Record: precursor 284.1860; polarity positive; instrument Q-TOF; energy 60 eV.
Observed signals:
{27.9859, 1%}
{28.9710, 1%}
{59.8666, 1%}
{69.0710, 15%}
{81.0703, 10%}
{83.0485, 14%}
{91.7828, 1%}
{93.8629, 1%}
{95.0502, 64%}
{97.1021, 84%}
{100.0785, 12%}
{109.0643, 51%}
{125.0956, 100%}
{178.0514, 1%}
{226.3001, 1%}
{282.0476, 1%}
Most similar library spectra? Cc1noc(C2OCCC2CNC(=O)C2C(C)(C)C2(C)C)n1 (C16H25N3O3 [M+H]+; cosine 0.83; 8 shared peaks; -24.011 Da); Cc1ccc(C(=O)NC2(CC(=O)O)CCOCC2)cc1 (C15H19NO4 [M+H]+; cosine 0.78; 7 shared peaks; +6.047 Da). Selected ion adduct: [M+H]+. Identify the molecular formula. C15H25NO4. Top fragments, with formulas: 125.0956 C8H13O+; 97.1021 C7H13+; 95.0502 C6H7O+. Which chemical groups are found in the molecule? ester; amide; methoxy. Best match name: methyl 4-(2,2,3,3-tetramethylcyclopropaneamido)oxane-4-carboxylate. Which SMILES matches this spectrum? COC(=O)C1(NC(=O)C2C(C)(C)C2(C)C)CCOCC1.
